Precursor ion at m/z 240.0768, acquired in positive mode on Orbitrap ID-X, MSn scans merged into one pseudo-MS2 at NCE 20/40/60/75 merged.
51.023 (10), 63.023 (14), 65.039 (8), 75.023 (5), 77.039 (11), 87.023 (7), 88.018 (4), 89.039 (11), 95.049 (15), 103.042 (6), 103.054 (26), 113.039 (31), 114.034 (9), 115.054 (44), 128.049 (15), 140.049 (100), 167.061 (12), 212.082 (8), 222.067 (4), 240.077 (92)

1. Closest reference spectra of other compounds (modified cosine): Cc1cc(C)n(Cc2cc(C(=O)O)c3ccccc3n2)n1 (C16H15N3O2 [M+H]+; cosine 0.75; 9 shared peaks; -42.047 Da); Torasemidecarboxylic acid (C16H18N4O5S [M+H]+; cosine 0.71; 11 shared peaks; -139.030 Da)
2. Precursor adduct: [M+H]+
3. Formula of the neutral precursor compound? C13H9N3O2
4. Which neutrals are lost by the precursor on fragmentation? CO (carbon monoxide) to 212.082
5. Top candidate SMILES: O=C(O)c1cnn2c(-c3ccccc3)ccnc12
